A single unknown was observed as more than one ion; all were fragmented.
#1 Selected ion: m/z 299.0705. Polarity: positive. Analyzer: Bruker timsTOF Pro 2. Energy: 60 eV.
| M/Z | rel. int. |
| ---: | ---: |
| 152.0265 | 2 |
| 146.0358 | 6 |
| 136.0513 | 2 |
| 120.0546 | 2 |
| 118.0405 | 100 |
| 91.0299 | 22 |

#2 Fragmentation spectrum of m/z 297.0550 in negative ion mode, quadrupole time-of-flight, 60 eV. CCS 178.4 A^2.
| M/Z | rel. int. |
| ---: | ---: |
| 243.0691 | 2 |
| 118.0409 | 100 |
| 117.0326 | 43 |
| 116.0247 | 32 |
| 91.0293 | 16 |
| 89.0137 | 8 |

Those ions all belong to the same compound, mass 298.0632 from 299.0705 as [M+H]+; 298.0623 from 297.0550 as [M-H]-.
Anyone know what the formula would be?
C15H11ClN4O
Annotated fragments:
from the [M+H]+ precursor, 118.0405 C6H4N3+
Structure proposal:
O=C(c1ccnc2[nH]cnc12)N1CCc2c(Cl)cccc21
